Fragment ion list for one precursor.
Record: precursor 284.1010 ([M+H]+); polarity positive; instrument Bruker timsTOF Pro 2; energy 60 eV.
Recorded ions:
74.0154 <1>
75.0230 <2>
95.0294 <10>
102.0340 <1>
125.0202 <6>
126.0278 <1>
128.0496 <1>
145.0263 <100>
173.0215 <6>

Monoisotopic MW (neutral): 283.0932
Which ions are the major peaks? 173.0215 C8H4F3O+; 145.0263 C7H4F3+; 125.0202 C7H3F2+
Which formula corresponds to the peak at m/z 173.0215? C8H4F3O+
Identify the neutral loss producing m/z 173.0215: C5H9N3
Proposed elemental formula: C13H12F3N3O
Identify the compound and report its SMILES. Cc1cc(NC(=O)c2ccccc2C(F)(F)F)n(C)n1
